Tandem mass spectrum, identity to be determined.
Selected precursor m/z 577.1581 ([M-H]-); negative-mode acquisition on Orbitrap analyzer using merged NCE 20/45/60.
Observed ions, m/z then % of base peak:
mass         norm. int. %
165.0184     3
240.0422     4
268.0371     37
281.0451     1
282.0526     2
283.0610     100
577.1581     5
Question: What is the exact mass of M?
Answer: 578.1636
Question: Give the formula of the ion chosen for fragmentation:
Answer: C27H29O14-
Question: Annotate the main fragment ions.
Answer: 283.0610 C16H11O5-; 268.0371 C15H8O5-; 240.0422 C14H8O4-
Question: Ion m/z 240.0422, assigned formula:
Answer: C14H8O4-
Question: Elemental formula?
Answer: C27H30O14
Question: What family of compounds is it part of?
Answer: Phenylpropanoids and polyketides > Flavonoids
Question: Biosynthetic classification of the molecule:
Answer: Shikimates and Phenylpropanoids > Flavonoids > Flavones
Question: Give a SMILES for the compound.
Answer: COc1cc(OC2OC(COC3OCC(O)C(O)C3O)C(O)C(O)C2O)c2c(=O)cc(-c3ccc(O)cc3)oc2c1
Question: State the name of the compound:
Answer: Yuankanin
